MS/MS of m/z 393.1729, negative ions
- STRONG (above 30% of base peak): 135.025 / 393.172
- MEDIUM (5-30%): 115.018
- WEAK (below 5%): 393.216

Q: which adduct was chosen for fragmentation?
[M-H]-
Top-ranked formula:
C22H23FN4O2
Which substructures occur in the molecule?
amide, benzene ring, piperidine, pyrrolidine, furan, pyrimidine, aryl fluoride
Please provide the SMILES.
Cc1cc(N2C3CCC2CC(NC(=O)c2cc4cc(F)ccc4o2)C3)nc(C)n1
Any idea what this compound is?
N-[8-(2,6-dimethylpyrimidin-4-yl)-8-azabicyclo[3.2.1]octan-3-yl]-5-fluoro-1-benzofuran-2-carboxamide
Which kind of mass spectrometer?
Bruker timsTOF Pro 2
CE:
stepped 20/40/60 eV
Collision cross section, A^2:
215.6
